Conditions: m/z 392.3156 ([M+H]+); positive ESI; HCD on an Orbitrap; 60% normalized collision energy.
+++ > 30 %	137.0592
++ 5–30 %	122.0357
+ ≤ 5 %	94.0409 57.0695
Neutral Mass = 391.3086
Precursor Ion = C24H42NO3+
Fragments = 137.0592 C8H9O2+, 122.0357 C7H6O2+
Formula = C24H41NO3
Rdbe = 5
Groups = amide; phenol; methoxy; benzene ring; long alkyl chain
Smiles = CCCCCCCCCCCCCCCC(=O)NCc1ccc(O)c(OC)c1
Name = Palvanil
